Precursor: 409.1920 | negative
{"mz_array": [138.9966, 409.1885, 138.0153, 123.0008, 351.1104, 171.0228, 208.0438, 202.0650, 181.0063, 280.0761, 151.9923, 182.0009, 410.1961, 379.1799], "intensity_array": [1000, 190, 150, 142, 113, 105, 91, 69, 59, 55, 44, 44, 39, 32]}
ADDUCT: [M-H]-
FORMULA: C19H30N4O4S
FRAGMENTS: 202.0650 C7H12N3O2S-, 181.0063 C7H5N2O2S-, 171.0228 C6H7N2O2S-, 138.9966 C5H3N2OS-, 123.0008 C5H3N2S-
SMILES: COC(=O)c1c(C)nsc1NC(=O)N1CCC(CN2CC(C)OC(C)C2)CC1
INSTRUMENT: Bruker timsTOF Pro 2
COLLISION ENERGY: 60 eV
CCS: 211.5
